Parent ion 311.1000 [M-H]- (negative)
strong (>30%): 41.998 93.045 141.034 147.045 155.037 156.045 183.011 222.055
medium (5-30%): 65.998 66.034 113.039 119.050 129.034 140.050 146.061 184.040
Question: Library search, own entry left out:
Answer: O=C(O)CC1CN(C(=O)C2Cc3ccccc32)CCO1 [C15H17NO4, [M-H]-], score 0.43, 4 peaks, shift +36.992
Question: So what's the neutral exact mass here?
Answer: 312.1086
Question: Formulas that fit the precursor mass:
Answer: C11H22FN2O3PS (0.0 ppm), C12H16N4O6 (+0.9 ppm), C15H21ClN2OS (+3.1 ppm), C15H15F3N2O2 (-4.1 ppm); 26 CHNOPSFCl formulas within 5 ppm
Question: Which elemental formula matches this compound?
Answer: C15H15F3N2O2
Question: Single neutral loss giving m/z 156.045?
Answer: C5H8F3NO
Question: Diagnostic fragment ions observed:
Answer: 41.998 = cyanate
Question: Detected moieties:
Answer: amide, nitrile, benzene ring, trifluoromethyl
Question: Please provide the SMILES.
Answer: N#CCCCNC(=O)C1Cc2ccccc2OC1C(F)(F)F
Question: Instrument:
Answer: Orbitrap ID-X
Question: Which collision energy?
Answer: 60% (normalized)
